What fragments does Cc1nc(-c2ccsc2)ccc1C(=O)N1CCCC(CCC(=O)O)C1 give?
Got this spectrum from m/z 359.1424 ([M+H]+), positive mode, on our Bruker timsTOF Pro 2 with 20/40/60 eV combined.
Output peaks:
147.027:121 173.030:79 174.038:389 202.033:557 204.048:120 359.143:999
Ion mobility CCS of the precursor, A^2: 184.5
